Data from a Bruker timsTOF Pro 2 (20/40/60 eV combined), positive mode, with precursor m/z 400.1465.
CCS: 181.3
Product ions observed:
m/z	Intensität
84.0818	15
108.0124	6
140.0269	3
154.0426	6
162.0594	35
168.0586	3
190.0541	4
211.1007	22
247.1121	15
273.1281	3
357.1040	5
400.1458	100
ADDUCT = [M+H]+
FORMULA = C18H26ClN3O3S
RDBE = 7
SMILES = CS(=O)(=O)N1CCC(C(=O)N2CCCN(c3ccccc3Cl)CC2)CC1
